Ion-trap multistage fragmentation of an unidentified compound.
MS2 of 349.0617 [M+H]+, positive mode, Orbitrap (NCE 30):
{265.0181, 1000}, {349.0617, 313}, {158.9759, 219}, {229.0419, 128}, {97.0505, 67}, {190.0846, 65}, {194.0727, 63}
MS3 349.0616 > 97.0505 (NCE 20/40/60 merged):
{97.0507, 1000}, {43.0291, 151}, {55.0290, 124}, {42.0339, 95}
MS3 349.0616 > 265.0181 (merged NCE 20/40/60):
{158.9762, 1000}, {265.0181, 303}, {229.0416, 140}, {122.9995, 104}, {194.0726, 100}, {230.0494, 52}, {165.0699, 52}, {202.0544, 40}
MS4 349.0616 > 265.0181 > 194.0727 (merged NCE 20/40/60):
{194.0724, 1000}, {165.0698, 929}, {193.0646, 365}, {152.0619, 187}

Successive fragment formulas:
C16H15Cl2N4O+ -(C13H10Cl2O)-> C3H5N4+
C16H15Cl2N4O+ -(C2H4N4)-> C14H11Cl2O+ -(Cl2H)-> C14H10O+
Formula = C16H14Cl2N4O
Smiles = O(Cc1c(Cl)cccc1Cl)c1cccc(CNc2ncn[nH]2)c1
